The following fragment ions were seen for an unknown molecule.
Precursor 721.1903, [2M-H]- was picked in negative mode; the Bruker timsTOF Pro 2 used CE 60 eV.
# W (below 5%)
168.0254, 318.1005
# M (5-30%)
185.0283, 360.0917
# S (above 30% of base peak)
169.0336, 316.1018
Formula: C18H19NO5S
Smiles: Cc1cc(S(=O)(=O)N2CC(O)Cc3ccccc32)cc(C(=O)O)c1C
Name: 5-[(3-hydroxy-1,2,3,4-tetrahydroquinolin-1-yl)sulfonyl]-2,3-dimethylbenzoic acid
